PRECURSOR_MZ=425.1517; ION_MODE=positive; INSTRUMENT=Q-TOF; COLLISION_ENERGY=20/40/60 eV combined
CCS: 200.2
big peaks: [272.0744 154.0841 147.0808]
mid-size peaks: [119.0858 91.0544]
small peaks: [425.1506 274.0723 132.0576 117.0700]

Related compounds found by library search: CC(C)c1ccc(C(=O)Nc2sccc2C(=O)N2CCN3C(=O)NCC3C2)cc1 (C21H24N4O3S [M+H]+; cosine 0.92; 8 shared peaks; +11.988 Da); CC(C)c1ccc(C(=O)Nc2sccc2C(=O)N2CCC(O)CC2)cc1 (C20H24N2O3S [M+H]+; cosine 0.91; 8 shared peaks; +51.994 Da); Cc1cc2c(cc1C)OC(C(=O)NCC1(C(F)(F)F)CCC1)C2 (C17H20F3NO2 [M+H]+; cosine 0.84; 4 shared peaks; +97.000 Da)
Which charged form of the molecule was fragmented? [M+H]+
Mass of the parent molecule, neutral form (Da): 424.1432
Candidate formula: C21H23F3N2O2S
Which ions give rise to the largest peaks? 272.0744 C15H14NO2S+; 154.0841 C6H11F3N+; 147.0808 C10H11O+; 119.0858 C9H11+; 91.0544 C7H7+
Indicative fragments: 91.0544 = benzyl/tropylium
Structure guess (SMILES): c1(C(=O)N2CCCC(C(F)(F)F)C2)ccsc1NC(=O)c1ccc(C(C)C)cc1
Name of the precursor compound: 4-(propan-2-yl)-N-{3-[3-(trifluoromethyl)piperidine-1-carbonyl]thiophen-2-yl}benzamide
